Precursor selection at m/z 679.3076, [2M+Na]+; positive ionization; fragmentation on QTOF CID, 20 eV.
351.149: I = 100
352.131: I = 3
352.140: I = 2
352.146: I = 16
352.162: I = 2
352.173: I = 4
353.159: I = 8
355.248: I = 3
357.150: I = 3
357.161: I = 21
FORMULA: C19H21FN2O2
